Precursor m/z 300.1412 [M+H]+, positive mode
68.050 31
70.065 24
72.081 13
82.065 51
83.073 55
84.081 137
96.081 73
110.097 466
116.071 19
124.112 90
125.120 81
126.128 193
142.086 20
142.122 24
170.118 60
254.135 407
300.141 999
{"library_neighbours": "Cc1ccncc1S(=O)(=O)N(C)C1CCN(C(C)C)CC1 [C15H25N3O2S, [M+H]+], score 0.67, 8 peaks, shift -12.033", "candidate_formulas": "C8H19F2N7OS (-0.2 ppm), C15H19F2NO3 (+2.1 ppm), C13H16F3N5 (-6.2 ppm), C14H21NO6 (-9.9 ppm); 27 CHNOPSFCl formulas within 10 ppm", "formula": "C15H19F2NO3", "fragments": "254.135 C14H18F2NO+; 126.128 C8H16N+; 110.097 C7H12N+", "diagnostic_ions": "84.081 = tetrahydropyridinium (piperidine type)", "rdbe": "6", "name": "2-[4-(2,4-difluorophenoxy)piperidin-1-yl]butanoic acid", "smiles": "CCC(C(=O)O)N1CCC(Oc2ccc(F)cc2F)CC1", "instrument": "Bruker timsTOF Pro 2", "collision_energy": "stepped 20/40/60 eV", "ccs": "167.3"}
